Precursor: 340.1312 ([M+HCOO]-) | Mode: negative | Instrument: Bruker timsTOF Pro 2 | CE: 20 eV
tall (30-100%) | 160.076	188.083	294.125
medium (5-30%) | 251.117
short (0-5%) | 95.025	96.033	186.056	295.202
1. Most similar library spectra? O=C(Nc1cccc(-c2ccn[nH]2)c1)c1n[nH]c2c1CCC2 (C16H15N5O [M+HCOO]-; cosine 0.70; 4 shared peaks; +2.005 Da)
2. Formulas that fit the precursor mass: C15H22NO3P (-2.5 ppm), C17H17N3O2 (+3.1 ppm), C14H18F5N (-10.0 ppm); 23 CHNOPSFCl formulas within 10 ppm
3. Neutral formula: C17H17N3O2
4. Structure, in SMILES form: CC(NC(=O)NCc1cccnc1)c1cc2ccccc2o1
